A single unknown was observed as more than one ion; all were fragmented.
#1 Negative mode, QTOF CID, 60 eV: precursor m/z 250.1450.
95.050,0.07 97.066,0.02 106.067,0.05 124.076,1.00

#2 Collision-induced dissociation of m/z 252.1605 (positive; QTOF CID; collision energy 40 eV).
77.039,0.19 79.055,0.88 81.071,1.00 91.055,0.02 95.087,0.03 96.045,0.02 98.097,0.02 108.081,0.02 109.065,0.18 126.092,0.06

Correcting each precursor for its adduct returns 251.1523 from 250.1450 as [M-H]-; 251.1532 from 252.1605 as [M+H]+.
Give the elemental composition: C14H21NO3. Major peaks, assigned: from the [M-H]- precursor, 124.076 C7H10NO-; 106.067 C7H8N-; 95.050 C6H7O-. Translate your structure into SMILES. O=C(O)C(CNC(=O)C1CC2(CC2)C1)CC1CC1.
